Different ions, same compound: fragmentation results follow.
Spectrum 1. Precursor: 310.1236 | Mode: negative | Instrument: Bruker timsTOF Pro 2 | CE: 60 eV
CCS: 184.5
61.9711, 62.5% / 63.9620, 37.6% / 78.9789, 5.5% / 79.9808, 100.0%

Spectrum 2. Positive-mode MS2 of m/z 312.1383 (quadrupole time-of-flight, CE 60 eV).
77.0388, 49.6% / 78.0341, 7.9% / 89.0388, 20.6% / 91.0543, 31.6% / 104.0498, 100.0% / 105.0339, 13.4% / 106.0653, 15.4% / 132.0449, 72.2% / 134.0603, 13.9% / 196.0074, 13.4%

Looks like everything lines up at 311.1309 from 310.1236 as [M-H]-, 311.1310 from 312.1383 as [M+H]+ neutral.
Formula	C14H21N3O3S
Fragments	from the [M-H]- precursor, 79.9808 H2NO2S-; 63.9620 O2S-; 61.9711 NOS-
Smiles	CC1CCCCN1C(=O)c1ccc(CNS(N)(=O)=O)cc1
